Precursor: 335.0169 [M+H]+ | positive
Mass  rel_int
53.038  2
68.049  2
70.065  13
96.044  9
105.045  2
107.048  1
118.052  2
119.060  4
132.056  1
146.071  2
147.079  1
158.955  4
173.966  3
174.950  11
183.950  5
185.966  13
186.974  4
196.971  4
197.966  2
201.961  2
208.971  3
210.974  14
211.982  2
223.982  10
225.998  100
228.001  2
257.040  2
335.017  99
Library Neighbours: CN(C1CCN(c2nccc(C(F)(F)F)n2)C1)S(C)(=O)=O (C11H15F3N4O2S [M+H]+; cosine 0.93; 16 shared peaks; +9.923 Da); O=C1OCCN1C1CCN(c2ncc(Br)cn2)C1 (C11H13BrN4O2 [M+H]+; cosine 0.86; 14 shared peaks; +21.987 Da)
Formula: C10H15BrN4O2S
Fragments: 225.998 C8H9BrN3+, 223.982 C8H7BrN3+, 185.966 C5H5BrN3+, 183.950 C5H3BrN3+, 70.065 C4H8N+
Smiles: CN(C1CCN(c2ncc(Br)cn2)C1)S(C)(=O)=O
Name: N-[1-(5-bromopyrimidin-2-yl)pyrrolidin-3-yl]-N-methylmethanesulfonamide
Instrument: Orbitrap ID-X
Collision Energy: NCE 20/45/60 merged
